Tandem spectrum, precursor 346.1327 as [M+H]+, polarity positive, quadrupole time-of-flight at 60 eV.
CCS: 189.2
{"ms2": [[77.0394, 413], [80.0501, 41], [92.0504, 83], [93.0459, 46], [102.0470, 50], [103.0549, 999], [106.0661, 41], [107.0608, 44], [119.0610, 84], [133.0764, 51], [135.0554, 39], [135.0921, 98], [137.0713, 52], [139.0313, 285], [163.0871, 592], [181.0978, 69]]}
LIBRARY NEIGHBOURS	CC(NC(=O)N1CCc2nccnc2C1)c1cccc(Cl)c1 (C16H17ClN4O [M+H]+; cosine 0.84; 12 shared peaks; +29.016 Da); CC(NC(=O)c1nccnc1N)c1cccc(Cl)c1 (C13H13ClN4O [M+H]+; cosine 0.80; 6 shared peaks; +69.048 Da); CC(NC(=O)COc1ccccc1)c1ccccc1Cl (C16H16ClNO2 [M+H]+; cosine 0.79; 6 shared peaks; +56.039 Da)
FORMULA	C18H20ClN3O2
FRAGMENTS	163.0871 C9H11N2O+, 103.0549 C8H7+, 77.0394 C6H5+
DIAGNOSTIC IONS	77.0394 = phenyl
SMILES	c1c(Cl)cccc1C(C)NC(=O)c1cc(N2CCOCC2)ccn1
NAME	N-[(1R)-1-(3-chlorophenyl)ethyl]-4-(morpholin-4-yl)pyridine-2-carboxamide
